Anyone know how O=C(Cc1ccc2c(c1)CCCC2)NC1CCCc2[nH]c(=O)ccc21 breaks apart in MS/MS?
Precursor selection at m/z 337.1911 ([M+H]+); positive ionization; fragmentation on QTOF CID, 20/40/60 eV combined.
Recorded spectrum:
mz,intensity
77.0388,5
103.0549,28
104.0500,2
120.0817,4
130.0661,33
131.0499,9
133.0528,3
145.1019,14
148.0764,100
190.1235,3
337.1912,84
